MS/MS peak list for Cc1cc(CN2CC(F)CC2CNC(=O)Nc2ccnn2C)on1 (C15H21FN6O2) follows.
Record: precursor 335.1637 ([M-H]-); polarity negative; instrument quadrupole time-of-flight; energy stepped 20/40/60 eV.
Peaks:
- > 30 %: 96.0569
- 5–30 %: 81.0333	238.1001	335.1642
